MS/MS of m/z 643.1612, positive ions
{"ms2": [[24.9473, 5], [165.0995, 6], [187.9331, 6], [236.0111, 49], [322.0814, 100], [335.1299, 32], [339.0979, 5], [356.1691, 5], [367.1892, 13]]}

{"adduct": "[2M+H]+", "formula": "C16H16ClNO4", "fragments": "236.0111 C11H7ClNO3+", "smiles": "O=C(NCC1CCCC1O)c1cc(=O)c2cc(Cl)ccc2o1", "instrument": "Bruker timsTOF Pro 2", "collision_energy": "20/40/60 eV combined", "ccs": "238.7"}
